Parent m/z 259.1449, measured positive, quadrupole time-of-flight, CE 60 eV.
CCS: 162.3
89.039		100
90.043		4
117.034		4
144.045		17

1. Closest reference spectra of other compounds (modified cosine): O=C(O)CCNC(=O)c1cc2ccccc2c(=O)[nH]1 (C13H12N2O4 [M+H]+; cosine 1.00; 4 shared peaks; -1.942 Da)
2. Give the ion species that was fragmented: [M+H]+
3. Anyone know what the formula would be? C15H18N2O2
4. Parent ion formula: C15H19N2O2+
5. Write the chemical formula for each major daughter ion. 144.045 C9H6NO+
6. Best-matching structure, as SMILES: O=c1[nH]c(C(=O)NCC(C)(C)C)cc2ccccc12
